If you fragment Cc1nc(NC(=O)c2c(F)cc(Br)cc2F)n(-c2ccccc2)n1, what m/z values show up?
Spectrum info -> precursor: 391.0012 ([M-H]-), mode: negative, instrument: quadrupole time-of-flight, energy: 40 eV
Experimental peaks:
Intense, > 30 %: [170.9246 [C6HBrF-], 190.9304 [C6H2BrF2-], 329.9684]
Moderate, 5–30 %: [78.9197 [Br-], 343.9813 [C15H8BrFN3O-]]
CCS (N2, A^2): 179.2
